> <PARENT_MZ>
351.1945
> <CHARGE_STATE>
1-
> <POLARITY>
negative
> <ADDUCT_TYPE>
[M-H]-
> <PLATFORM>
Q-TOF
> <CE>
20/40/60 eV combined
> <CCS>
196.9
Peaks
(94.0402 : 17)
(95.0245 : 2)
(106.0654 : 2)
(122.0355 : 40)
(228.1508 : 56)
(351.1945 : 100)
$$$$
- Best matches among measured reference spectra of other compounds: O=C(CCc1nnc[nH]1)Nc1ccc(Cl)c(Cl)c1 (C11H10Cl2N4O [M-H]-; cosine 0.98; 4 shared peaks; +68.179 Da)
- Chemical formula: C19H24N6O
- Assigned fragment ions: 228.1508 C14H18N3-; 122.0355 C5H4N3O-; 94.0402 C4H4N3-
- Proposed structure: Cc1cccc(-n2nc(C(C)(C)C)cc2NC(=O)CCc2nnc[nH]2)c1
